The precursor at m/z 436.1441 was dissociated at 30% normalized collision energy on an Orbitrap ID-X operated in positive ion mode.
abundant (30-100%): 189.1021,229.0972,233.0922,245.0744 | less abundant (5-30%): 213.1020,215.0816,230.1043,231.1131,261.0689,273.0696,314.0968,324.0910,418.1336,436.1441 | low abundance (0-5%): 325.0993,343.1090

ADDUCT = [M+H]+
NEUTRAL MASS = 435.1365
FORMULA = C22H21N5O3S
FRAGMENTS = 418.1336 C22H20N5O2S+, 324.0910 C16H14N5OS+, 245.0744 C13H13N2OS+, 231.1131 C13H15N2O2+, 229.0972 C13H13N2O2+, 215.0816 C12H11N2O2+, 213.1020 C13H13N2O+, 189.1021 C11H13N2O+
GROUPS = ketone; thioether; benzene ring; pyrazole
SMILES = Cc1c(C(=O)CSc2n[nH]c(COc3ccccc3)n2)c(=O)n(-c2ccccc2)n1C
